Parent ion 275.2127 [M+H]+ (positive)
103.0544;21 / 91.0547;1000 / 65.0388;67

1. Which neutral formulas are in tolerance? C14H27FN2O2 (-0.8 ppm), C17H26N2O (+3.3 ppm), C16H31ClO (-3.4 ppm), C14H30N2OS (-9.0 ppm); 6 CHNOPSFCl formulas within 10 ppm
2. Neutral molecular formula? C17H26N2O
3. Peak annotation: 91.0547 C7H7+; 65.0388 C5H5+
4. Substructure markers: 91.0547 = benzyl/tropylium
5. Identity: N-(2-benzylcyclohexyl)-2-(dimethylamino)acetamide
6. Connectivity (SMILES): CN(C)CC(=O)NC1CCCCC1Cc1ccccc1
7. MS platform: Bruker timsTOF Pro 2
8. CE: 60 eV
9. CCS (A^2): 167.3
